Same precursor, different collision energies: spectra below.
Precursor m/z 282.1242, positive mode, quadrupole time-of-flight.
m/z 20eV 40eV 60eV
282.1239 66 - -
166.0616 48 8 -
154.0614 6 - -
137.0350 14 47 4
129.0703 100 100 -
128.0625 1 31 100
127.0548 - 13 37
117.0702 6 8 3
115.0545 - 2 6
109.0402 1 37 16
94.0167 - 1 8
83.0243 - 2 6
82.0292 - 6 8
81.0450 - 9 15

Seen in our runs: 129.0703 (C10H9+) tops the low-energy scan, 128.0625 (C10H8+) tops the high-energy scan.
{"adduct": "[M+H]+", "fragments": "166.0616 C7H8N3O2+, 137.0350 C6H5N2O2+, 129.0703 C10H9+, 128.0625 C10H8+, 127.0548 C10H7+, 109.0402 C5H5N2O+, 81.0450 C4H5N2+", "formula": "C16H15N3O2", "smiles": "O(C)c1ccc(C(=O)NC2C3Cc4ccccc4C32)nn1"}
